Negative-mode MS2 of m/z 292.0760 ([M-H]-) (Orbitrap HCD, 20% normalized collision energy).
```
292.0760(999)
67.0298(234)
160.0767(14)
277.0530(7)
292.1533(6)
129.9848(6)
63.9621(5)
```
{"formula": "C13H15N3O3S", "smiles": "COc1cccc2c1CCC2NS(=O)(=O)c1cn[nH]c1"}
